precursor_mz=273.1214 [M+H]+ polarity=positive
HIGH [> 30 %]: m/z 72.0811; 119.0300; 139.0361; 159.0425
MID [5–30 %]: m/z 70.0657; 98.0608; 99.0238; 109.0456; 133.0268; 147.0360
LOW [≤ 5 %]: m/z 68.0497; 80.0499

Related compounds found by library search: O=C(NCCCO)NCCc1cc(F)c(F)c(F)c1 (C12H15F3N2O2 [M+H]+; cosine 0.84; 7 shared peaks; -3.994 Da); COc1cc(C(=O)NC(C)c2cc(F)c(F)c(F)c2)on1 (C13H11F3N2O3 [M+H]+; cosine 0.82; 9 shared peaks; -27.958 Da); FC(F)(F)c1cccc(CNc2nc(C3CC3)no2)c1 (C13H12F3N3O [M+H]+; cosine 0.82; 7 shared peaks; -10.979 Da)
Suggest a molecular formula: C13H15F3N2O
Annotation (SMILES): Fc1cc(CCNC(=O)N(C)CC=C)cc(F)c1F
Which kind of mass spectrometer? Bruker timsTOF Pro 2
Collision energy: 40 eV
Collision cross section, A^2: 155.4
